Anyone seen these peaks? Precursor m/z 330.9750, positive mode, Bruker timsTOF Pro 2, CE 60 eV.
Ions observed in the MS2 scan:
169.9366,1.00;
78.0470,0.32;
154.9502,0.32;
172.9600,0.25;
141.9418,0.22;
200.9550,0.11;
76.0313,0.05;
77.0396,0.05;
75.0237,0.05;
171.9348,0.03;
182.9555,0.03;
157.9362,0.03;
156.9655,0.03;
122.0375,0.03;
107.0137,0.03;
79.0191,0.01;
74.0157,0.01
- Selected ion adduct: [M+H]+
- Which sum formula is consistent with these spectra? C11H11BrN2O3S
- Name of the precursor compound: 1-(4-bromo-2-methoxybenzenesulfonyl)-3-methyl-1H-pyrazole
- Proposed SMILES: COc1cc(Br)ccc1S(=O)(=O)n1ccc(C)n1
